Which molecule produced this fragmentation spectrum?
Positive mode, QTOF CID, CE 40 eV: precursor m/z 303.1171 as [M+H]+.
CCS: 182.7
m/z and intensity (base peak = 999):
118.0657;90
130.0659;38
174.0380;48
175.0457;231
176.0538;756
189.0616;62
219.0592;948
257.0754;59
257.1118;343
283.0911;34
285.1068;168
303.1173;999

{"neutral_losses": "H2O (water) to 285.1068", "formula": "C16H18N2O2S", "groups": "amide, alcohol, pyridine, thiophene", "smiles": "Cc1cnccc1-c1ccc(C(=O)NC2CCCC2O)s1"}
